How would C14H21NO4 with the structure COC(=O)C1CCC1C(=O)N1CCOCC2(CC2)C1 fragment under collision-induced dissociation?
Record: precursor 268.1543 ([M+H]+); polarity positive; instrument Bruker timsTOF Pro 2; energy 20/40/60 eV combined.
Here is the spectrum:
{268.1549, 1000} C14H22NO4+|{208.1338, 590} C12H18NO2+|{236.1287, 474} C13H18NO3+|{113.0603, 315} C6H9O2+|{184.0974, 312} C9H14NO3+|{128.1075, 281} C7H14NO+|{185.0814, 213} C9H13O4+|{124.0763, 213} C7H10NO+|{81.0343, 152} C5H5O+|{152.0711, 134} C8H10NO2+|{110.0971, 121} C7H12N+|{125.0602, 97} C7H9O2+|{126.0919, 86} C7H12NO+|{71.0500, 75} C4H7O+|{85.0655, 68} C5H9O+|{70.0294, 52} C3H4NO+
Collision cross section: 159.7
